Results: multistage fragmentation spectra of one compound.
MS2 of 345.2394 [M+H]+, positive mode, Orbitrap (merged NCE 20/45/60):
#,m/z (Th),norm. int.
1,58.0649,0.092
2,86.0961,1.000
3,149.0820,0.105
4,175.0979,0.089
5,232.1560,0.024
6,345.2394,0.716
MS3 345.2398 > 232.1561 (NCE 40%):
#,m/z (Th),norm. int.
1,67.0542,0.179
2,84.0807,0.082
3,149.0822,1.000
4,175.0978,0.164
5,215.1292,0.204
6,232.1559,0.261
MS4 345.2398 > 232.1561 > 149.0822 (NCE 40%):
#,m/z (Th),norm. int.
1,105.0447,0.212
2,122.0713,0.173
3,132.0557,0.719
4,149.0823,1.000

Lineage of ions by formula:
C18H29N6O+ -(C6H11NO)-> C12H18N5+ -(C5H9N)-> C7H9N4+
formula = C18H28N6O
smiles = CCN(CC)CC(=O)NCC1CC(Nc2ncnc3cc(C)[nH]c23)C1
name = 2-(diethylamino)-N-{[3-({6-methyl-5H-pyrrolo[3,2-d]pyrimidin-4-yl}amino)cyclobutyl]methyl}acetamide
